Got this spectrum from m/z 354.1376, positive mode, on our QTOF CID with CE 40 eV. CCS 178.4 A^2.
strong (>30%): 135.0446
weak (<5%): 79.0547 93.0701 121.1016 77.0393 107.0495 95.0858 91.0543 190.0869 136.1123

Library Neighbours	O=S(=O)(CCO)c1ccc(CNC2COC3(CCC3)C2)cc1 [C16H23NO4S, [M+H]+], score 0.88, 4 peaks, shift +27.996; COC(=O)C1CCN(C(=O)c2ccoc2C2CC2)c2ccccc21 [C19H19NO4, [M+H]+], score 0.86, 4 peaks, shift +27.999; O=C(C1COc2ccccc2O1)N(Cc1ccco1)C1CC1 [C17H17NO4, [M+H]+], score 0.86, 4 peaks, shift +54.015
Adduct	[M+H]+
Candidate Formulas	C17H23NO5S (+1.8 ppm), C12H24ClN5O3S (+4.2 ppm), C18H24FNOS2 (+5.6 ppm), C16H24N3O2PS (-6.7 ppm), C14H25Cl2N3O3 (+8.6 ppm); 67 CHNOPSFCl formulas within 10 ppm
Formula	C17H23NO5S
Precursor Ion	C17H24NO5S+
Groups	carboxylic acid, sulfonamide, benzene ring
Smiles	O=C(O)c1cccc(CS(=O)(=O)NCC2CCC3(CCCC3)O2)c1
Name	3-{[({1-oxaspiro[4.4]nonan-2-yl}methyl)sulfamoyl]methyl}benzoic acid
